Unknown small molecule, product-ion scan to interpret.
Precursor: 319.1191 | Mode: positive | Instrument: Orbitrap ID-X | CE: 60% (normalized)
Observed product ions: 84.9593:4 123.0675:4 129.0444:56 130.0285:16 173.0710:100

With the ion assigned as [M+H]+, the free molecule has mass 319.1191 - 1.0073 = 318.1118.
Within 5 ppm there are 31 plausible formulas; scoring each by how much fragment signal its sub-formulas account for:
C9H16FN8O2P +0.1 ppm, 98%
C18H14N4O2 +0.5 ppm, 98%
C15H15FN4O3 -3.1 ppm, 98%
C13H14F4N4O +4.6 ppm, 98%
C16H19N2O3P -4.7 ppm, 98%
Parsimony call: C18H14N4O2 (+0.5 ppm, RDBE 14) beats C15H15FN4O3, which covers the fragments equally but needs more heteroatom kinds.
Fragment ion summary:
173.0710 C10H9N2O+, loss of C8H6N2O
130.0285 C8H4NO+, loss of C10H11N3O
129.0444 C8H5N2+, loss of C10H10N2O2
Pretty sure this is n1cn(CCn2cnc3ccccc3c2=O)c(=O)c2ccccc12 - formula checks out as C18H14N4O2.
